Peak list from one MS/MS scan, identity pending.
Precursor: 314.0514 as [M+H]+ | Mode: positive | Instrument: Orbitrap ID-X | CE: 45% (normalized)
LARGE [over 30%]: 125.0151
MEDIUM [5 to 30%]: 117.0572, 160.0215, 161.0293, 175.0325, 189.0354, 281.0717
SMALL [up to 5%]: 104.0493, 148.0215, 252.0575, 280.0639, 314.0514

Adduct [M+H]+ -> M = 314.0514 - 1.0073 = 313.0441 Da
The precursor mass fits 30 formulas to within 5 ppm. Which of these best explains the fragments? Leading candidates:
C10H11ClF3N3O3 +0.1 ppm, 94%
C16H12ClN3S +0.2 ppm, 100%
C12H13FN3O2PS -2.8 ppm, 99%
C13H13ClFN3OS -3.4 ppm, 96%
Record: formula C16H12ClN3S; mass accuracy +0.2 ppm; RDBE 12; chosen by fragment support.
Assign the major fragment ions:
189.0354 C9H7N3S+, loss of C7H6Cl
125.0151 C7H6Cl+, loss of C9H7N3S; chlorobenzyl
Substructure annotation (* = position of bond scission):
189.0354 *Sc1ccc(-c2ccccn2)nn1
125.0151 *Cc1ccc(Cl)cc1
Solution: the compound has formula C16H12ClN3S and SMILES Clc1ccc(CSc2ccc(-c3ccccn3)nn2)cc1.
